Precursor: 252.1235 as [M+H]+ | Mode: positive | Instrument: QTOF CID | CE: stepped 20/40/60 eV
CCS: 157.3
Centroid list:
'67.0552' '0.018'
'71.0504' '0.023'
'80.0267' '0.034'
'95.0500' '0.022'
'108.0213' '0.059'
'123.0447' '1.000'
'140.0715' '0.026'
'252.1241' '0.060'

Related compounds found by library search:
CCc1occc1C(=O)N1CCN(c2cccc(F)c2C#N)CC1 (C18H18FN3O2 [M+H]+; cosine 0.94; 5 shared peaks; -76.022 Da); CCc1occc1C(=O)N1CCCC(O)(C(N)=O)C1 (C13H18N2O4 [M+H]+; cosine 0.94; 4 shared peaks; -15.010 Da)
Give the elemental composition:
C13H17NO4
Top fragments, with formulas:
123.0447 C7H7O2+, 108.0213 C6H4O2+, 80.0267 C5H4O+
Translate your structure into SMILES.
CCc1occc1C(=O)NC1CC(CC(=O)O)C1
Annotated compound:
2-[3-(2-ethylfuran-3-amido)cyclobutyl]acetic acid
